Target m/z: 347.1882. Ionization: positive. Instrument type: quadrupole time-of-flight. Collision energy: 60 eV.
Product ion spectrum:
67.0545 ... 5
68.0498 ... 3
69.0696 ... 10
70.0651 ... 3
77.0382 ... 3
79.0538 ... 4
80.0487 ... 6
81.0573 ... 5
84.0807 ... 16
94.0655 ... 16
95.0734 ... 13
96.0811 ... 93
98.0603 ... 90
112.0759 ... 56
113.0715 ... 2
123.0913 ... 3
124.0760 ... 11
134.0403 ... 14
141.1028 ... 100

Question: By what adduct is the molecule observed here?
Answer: [M+H]+
Question: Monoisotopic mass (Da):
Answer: 346.1805
Question: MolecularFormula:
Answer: C18H23FN4O2
Question: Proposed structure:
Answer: CCN(Cc1ccc(C#N)cc1F)C(=O)CN1CCC(C(N)=O)CC1
